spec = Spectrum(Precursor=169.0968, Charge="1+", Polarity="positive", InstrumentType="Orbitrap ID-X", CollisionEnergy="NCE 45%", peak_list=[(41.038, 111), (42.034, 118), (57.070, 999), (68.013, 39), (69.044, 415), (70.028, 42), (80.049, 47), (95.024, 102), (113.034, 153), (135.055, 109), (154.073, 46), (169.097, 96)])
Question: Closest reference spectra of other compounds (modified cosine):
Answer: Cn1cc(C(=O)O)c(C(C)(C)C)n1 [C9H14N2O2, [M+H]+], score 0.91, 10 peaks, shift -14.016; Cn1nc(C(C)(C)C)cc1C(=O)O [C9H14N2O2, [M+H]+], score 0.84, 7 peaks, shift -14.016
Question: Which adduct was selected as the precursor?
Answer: [M+H]+
Question: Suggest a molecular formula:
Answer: C8H12N2O2
Question: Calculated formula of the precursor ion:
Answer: C8H13N2O2+
Question: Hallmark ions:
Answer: 57.070 = butyl cation
Question: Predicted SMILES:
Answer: CC(C)(C)c1[nH]ncc1C(=O)O
